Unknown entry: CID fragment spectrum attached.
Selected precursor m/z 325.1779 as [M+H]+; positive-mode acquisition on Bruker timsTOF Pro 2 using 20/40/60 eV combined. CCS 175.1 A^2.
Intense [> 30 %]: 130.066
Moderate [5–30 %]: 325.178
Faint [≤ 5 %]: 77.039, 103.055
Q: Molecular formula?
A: C17H20N6O
Q: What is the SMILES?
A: NC(=O)c1ncn(C2CCCN(Cc3cccc4[nH]ccc34)C2)n1
